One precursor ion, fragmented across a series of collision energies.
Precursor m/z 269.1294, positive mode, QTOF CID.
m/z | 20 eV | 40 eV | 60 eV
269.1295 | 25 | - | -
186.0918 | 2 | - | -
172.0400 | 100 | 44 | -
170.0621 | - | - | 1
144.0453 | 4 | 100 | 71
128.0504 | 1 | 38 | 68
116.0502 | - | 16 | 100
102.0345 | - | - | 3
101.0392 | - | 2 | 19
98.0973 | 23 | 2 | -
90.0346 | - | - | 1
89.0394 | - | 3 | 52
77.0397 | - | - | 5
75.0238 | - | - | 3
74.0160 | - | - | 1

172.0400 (C10H6NO2+) dominates at low energy and 116.0502 (C8H6N+) at high energy.
Question: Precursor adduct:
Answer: [M+H]+
Question: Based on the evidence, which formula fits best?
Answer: C16H16N2O2
Question: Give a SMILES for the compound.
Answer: C=CCN(CC=C)C(=O)c1c(O)cnc2ccccc12
Question: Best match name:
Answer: 3-hydroxy-N,N-bis(prop-2-en-1-yl)quinoline-4-carboxamide
